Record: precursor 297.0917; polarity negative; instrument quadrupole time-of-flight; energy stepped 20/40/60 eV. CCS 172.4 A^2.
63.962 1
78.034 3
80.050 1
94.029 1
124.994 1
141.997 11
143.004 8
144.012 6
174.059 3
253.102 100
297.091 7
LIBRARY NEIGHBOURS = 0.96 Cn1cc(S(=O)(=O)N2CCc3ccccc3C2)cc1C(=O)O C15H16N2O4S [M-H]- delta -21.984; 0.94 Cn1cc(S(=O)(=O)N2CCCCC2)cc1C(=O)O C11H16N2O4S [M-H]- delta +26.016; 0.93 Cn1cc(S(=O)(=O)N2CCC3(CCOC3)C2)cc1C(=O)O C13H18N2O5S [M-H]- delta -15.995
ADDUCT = [M-H]-
FORMULA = C13H18N2O4S
SMILES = Cn1cc(S(=O)(=O)N2CC3CCCC3C2)cc1C(=O)O
